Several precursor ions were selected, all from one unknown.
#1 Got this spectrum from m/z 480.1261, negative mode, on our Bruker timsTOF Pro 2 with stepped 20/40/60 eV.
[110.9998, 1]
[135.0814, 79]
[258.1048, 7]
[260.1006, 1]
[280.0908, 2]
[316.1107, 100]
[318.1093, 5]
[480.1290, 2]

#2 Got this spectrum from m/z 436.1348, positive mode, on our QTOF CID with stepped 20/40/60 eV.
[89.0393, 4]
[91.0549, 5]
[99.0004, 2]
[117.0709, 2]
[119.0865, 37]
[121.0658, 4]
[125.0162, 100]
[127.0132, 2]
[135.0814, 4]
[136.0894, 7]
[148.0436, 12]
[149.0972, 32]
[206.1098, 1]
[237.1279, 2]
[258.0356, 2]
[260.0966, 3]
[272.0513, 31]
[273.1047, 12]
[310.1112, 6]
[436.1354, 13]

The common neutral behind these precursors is 435.1279 from 480.1261 as [M+HCOO]-; 435.1275 from 436.1348 as [M+H]+.
Question: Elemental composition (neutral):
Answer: C22H26ClNO4S
Question: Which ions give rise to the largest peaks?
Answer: from the [M+HCOO]- precursor, 316.1107 C18H19ClNO2-; 258.1048 C16H17ClN-; 135.0814 C9H11O-
Question: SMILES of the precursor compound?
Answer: Cc1cc(C)c(OCC(=O)N(Cc2cccc(Cl)c2)C2CCS(=O)(=O)C2)c(C)c1
Question: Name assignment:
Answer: N-[(3-chlorophenyl)methyl]-N-(1,1-dioxo-1lambda6-thiolan-3-yl)-2-(2,4,6-trimethylphenoxy)acetamide
